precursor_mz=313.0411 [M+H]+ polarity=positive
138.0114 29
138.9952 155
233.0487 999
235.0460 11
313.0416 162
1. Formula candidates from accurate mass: C13H13ClN2O3S (+0.9 ppm), C11H18ClO4PS (-4.4 ppm), C12H2F2N8O (+6.0 ppm); 90 CHNOPSFCl formulas within 10 ppm
2. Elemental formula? C13H13ClN2O3S
3. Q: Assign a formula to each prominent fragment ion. 233.0487 C12H10ClN2O+
4. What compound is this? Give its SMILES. C1CC(c2noc(-c3ccccc3Cl)n2)(S(C)(=O)=O)C1
5. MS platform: Bruker timsTOF Pro 2
6. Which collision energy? 20 eV
7. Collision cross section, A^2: 162.2
